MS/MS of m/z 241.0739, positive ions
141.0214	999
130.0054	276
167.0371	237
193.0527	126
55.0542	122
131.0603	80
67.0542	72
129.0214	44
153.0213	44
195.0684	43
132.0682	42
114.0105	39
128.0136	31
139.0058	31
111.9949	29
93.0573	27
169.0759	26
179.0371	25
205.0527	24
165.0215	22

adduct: [M+H]+
neutral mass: 240.0666
formula: C11H13ClN2O2
fragments: 193.0527 C10H10ClN2+, 167.0371 C8H8ClN2+, 141.0214 C6H6ClN2+, 131.0603 C8H7N2+, 55.0542 C4H7+
smiles: O=C(O)C1CCN(c2ccc(Cl)cn2)CC1
instrument: Orbitrap ID-X
collision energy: NCE 60
